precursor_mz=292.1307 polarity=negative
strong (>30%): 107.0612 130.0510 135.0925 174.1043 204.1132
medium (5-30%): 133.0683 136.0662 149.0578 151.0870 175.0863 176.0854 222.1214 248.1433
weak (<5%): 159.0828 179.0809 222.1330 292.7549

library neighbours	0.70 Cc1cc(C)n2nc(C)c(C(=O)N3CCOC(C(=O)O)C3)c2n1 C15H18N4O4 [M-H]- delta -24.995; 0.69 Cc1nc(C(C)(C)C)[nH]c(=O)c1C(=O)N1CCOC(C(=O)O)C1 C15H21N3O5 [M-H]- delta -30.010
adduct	[M-H]-
formula	C14H19N3O4
neutral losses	CO2 (carbon dioxide) to 248.1433
smiles	Cc1ncc(C(=O)N2CCOC(C(=O)O)C2)c(C(C)C)n1
instrument	Bruker timsTOF Pro 2
collision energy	40 eV
ccs	169.2
